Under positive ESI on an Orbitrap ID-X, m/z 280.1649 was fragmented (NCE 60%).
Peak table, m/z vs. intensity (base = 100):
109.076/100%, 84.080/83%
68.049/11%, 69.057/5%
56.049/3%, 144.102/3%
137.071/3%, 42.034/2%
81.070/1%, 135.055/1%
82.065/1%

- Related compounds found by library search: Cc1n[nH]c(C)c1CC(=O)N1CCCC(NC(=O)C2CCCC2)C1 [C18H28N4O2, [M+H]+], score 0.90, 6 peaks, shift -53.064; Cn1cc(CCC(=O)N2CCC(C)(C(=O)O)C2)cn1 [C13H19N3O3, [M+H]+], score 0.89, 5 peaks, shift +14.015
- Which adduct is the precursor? [M+H]+
- Give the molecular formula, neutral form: C14H21N3O3
- Is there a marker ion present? 84.080 = tetrahydropyridinium (piperidine type)
- Proposed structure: Cc1n[nH]c(C)c1CC(=O)N1CCCCC1CC(=O)O
- Proposed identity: 2-{1-[2-(3,5-dimethyl-1H-pyrazol-4-yl)acetyl]piperidin-2-yl}acetic acid
